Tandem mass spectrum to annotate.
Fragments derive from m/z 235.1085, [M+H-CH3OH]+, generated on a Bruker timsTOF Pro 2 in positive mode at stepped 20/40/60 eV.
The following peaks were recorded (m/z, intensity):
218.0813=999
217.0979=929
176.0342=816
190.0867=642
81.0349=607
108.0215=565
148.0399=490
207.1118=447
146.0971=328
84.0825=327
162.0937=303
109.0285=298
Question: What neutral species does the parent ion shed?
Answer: H3N (ammonia) to 218.0813; H2O (water) to 217.0979; CH3NO (formamide (or NH3 + CO)) to 190.0867
Question: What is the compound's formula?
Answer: C13H18N2O4
Question: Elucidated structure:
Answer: COCc1ccc(C(=O)NC2CCCCNC2=O)o1
